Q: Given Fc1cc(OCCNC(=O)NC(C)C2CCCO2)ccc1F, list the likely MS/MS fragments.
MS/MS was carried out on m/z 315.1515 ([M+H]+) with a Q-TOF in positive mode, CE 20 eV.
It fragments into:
strong (>30%): 99.081 116.108
medium (5-30%): 174.073 315.152
Collision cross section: 170.8
